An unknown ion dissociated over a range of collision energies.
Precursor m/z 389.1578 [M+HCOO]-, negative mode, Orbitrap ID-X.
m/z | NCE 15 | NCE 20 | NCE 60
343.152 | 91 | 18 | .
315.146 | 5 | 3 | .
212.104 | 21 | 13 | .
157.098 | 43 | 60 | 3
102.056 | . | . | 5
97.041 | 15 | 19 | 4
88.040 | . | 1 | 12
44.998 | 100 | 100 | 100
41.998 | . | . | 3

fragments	343.152 C16H19N6O3-; 157.098 C7H13N2O2-; 88.040 C3H6NO2-
formula	C16H20N6O3
smiles	COCC(=O)N1CCN(C(=O)Cn2nnnc2-c2ccccc2)CC1
